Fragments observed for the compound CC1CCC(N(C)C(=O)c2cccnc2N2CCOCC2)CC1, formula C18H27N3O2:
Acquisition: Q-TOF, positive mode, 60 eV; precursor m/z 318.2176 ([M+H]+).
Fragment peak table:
<peaks>
[161.0717,999] "C9H9N2O+"
[92.0497,825] "C6H6N+"
[133.0764,744] "C8H9N2+"
[145.0766,523] "C9H9N2+"
[117.0552,411]
[78.0338,371] "C5H4N+"
[116.0499,274] "C8H6N+"
[91.0544,240] "C7H7+"
[119.0605,238] "C7H7N2+"
[132.0684,181] "C8H8N2+"
[133.0403,175] "C7H5N2O+"
[106.0654,171] "C7H8N+"
[106.0289,151] "C6H4NO+"
[104.0499,147] "C7H6N+"
[134.0473,138] "C7H6N2O+"
</peaks>
